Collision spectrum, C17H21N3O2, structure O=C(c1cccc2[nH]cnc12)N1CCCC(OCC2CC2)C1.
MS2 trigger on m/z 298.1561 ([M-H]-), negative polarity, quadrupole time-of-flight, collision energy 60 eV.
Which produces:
mz = [115.030, 116.038, 117.047, 142.040, 160.050, 226.100];
rel = [169, 1000, 695, 23, 25, 35];
Collision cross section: 171.3
